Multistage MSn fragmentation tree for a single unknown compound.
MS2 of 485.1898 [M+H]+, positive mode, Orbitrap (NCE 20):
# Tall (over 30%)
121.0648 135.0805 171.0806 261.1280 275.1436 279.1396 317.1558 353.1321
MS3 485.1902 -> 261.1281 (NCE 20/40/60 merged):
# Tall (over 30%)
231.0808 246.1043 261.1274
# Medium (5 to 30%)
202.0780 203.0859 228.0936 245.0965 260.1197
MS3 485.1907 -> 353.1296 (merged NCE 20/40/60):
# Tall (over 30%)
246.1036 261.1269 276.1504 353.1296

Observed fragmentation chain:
C25H32ClF2O5+ -(C9H14ClFO3)-> C16H18FO2+
Formula: C25H31ClF2O5
Class: Steroids and steroid derivatives / Pregnane steroids
Name: Halobetasol propionate
Smiles: CCC(=O)OC1(C(=O)CCl)C(C)CC2C3CC(F)C4=CC(=O)C=CC4(C)C3(F)C(O)CC21C
